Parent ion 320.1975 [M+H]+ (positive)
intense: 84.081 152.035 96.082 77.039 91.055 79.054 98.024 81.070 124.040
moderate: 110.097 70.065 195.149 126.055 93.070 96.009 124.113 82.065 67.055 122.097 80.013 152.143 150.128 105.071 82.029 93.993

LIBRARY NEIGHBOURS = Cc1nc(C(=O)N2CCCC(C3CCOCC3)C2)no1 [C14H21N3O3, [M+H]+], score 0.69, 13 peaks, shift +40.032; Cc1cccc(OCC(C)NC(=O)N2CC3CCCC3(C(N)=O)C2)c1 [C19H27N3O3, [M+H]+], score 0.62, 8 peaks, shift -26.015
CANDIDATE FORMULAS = C17H25N3O3 (+2.0 ppm), C15H27F2N3S (+2.7 ppm), C11H26N7O2P (+5.2 ppm); 16 CHNOPSFCl formulas within 10 ppm
FORMULA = C17H25N3O3
FRAGMENTS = 152.035 C7H6NO3+, 96.082 C6H10N+, 91.055 C7H7+, 84.081 C5H10N+, 77.039 C6H5+
DIAGNOSTIC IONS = 84.081 = tetrahydropyridinium (piperidine type)
SMILES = O=C(c1noc2c1COCC2)N1CCCC(C2CCCCN2)C1
INSTRUMENT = Bruker timsTOF Pro 2
COLLISION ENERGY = 60 eV
CCS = 176.8
